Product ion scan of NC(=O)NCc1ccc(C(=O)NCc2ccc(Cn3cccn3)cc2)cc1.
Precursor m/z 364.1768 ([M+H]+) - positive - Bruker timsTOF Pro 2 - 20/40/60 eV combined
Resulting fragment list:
296.140 14 C17H18N3O2+
279.113 31 C17H15N2O2+
253.133 7 C16H17N2O+
177.066 100 C9H9N2O2+
160.040 40 C9H6NO2+
132.045 28 C8H6NO+
89.039 10 C7H5+
